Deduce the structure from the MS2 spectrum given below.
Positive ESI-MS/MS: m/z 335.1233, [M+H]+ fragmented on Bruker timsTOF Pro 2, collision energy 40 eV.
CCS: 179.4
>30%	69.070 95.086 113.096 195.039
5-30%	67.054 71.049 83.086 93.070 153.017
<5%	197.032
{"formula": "C17H19FN2O2S", "smiles": "CCC1(C(=O)Nc2ncc(-c3cccc(F)c3)s2)CCOCC1", "name": "4-ethyl-N-[5-(3-fluorophenyl)-1,3-thiazol-2-yl]oxane-4-carboxamide"}
